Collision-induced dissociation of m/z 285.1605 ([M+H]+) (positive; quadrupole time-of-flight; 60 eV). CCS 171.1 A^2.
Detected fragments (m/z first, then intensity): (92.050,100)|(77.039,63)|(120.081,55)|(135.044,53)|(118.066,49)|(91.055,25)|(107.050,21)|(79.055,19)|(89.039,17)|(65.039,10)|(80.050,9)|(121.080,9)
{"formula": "C17H20N2O2", "smiles": "CCC(c1ccncc1)N(C)Cc1cccc(C(=O)O)c1"}
